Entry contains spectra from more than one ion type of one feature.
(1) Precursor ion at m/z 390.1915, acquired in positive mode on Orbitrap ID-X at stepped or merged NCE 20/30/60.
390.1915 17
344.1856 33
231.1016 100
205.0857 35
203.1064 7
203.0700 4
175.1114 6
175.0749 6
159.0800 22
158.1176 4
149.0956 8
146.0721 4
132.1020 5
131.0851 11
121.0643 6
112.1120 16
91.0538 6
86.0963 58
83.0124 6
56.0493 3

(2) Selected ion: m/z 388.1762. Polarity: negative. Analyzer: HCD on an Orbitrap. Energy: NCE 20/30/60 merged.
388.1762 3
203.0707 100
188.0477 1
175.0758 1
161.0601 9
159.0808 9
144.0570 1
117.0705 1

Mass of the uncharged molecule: 389.1842 from 390.1915 as [M+H]+, 389.1835 from 388.1762 as [M-H]-.
Q: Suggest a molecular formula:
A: C21H27NO6
Q: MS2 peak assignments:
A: from the [M-H]- precursor, 203.0707 C12H11O3-, 161.0601 C10H9O2-, 159.0808 C11H11O-
Q: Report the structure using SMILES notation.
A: Cc1c(C)c2ccc(OC(C)C(=O)NC(CC(C)C)C(=O)O)c(C)c2oc1=O
